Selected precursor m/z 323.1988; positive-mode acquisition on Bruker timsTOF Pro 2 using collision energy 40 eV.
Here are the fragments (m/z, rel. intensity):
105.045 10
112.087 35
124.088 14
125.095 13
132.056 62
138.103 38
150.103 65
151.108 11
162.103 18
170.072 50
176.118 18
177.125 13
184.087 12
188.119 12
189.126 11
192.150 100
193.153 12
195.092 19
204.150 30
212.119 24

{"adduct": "[M+H]+", "formula": "C18H22N6", "smiles": "CC(C)c1n[nH]c(C2CN(c3ncccc3C#N)CC2C2CC2)n1"}
